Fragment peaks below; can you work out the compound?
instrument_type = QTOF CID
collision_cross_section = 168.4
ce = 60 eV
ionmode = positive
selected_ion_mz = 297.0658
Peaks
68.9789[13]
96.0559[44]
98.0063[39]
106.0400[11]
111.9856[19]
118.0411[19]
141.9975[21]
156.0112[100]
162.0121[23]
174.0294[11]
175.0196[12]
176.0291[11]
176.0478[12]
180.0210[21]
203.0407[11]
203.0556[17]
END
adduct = [M+H]+
neutral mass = 296.0579
precursor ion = C11H13N4O4S+
fragments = 156.0112 C6H6NO2S+, 98.0063 C4H4NS+, 96.0559 C4H6N3+
formula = C11H12N4O4S
rdbe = 8
groups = carboxylic acid, amide, methoxy, pyrazole, thiazole
smiles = COCc1nc(C(=O)Nc2ccn(CC(=O)O)n2)cs1
